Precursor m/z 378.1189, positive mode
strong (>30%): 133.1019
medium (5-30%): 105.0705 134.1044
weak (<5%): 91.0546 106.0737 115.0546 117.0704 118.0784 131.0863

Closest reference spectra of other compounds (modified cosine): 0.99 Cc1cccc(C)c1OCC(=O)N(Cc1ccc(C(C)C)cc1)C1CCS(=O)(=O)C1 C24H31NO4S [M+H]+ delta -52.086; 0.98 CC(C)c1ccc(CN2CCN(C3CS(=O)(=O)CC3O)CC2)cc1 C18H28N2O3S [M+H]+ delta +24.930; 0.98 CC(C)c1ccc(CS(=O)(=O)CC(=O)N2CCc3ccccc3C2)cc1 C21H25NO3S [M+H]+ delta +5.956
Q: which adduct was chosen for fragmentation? [M+H]+
Which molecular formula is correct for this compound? C19H23NO3S2
Formula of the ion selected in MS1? C19H24NO3S2+
Can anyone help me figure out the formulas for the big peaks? 133.1019 C10H13+; 117.0704 C9H9+; 105.0705 C8H9+; 91.0546 C7H7+
Which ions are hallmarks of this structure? 91.0546 = benzyl/tropylium
What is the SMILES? CC(C)c1ccc(CN(C(=O)c2cccs2)C2CCS(=O)(=O)C2)cc1
Instrument: Bruker timsTOF Pro 2
Which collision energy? 40 eV
CCS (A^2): 202.3
